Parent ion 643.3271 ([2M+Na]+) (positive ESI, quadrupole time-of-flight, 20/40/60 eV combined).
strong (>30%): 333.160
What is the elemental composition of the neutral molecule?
C16H23FN2O3
